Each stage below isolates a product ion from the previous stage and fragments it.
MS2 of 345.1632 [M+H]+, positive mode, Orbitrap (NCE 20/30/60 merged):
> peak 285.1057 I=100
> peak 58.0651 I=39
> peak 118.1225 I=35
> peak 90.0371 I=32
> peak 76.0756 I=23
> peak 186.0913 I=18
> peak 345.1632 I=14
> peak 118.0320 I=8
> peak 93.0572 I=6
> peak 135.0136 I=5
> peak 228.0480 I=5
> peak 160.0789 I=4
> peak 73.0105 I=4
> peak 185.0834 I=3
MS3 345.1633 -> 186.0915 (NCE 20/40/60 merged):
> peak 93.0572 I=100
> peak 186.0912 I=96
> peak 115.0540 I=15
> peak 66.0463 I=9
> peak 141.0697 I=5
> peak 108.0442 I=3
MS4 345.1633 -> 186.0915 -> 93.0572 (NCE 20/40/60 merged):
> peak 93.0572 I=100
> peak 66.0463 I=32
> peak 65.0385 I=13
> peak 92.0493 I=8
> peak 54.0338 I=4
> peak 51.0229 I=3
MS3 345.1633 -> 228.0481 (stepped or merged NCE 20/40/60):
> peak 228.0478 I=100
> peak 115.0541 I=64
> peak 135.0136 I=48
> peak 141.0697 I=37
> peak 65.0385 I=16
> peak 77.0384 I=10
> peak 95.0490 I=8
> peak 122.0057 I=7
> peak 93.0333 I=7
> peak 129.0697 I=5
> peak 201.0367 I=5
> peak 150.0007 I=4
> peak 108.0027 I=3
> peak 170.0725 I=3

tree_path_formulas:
C19H25N2O2S+ -(C7H13NOS)-> C12H12NO+ -(C6H5O)-> C6H7N+
C19H25N2O2S+ -(C6H15NO)-> C13H10NOS+
Q: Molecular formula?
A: C19H24N2O2S
Q: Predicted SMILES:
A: CC(C)OCCCNC(=S)Nc1ccc(Oc2ccccc2)cc1
